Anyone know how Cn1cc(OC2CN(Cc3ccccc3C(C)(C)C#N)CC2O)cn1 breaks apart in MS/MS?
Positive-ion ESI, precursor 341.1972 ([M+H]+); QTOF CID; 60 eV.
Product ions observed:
mid: [116.0496 [C8H6N+]	117.0576 [C8H7N+]	118.0657 [C8H8N+]	129.0700 [C10H9+]	142.0665 [C10H8N+]	157.0890 [C11H11N+]]
high: [91.0544 [C7H7+]	115.0544 [C9H7+]	116.0618 [C9H8+]	131.0859 [C10H11+]	143.0731 [C10H9N+]	158.0967 [C11H12N+]]
